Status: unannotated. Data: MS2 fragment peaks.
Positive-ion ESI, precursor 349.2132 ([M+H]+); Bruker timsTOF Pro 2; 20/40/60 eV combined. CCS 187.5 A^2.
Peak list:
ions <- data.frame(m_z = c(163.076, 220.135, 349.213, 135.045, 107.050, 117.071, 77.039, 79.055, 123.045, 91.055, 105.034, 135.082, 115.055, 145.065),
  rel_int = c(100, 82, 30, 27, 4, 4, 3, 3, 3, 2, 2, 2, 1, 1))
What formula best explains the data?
C19H28N2O4
Give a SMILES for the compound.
CC(C)(NCc1cccc2c1OCCCO2)C(=O)N1CCC(O)CC1
